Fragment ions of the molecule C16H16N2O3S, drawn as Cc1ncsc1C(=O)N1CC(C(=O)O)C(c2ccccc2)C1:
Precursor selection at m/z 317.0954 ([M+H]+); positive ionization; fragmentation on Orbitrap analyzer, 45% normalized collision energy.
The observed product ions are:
strong (>30%): 126.0009 [C5H4NOS+]
medium (5-30%): 129.0700 [C10H9+] 98.0060 [C4H4NS+] 317.0958 [C16H17N2O3S+] 70.9950 100.0216 [C4H6NS+] 145.0650 [C10H9O+] 174.0917 [C11H12NO+]
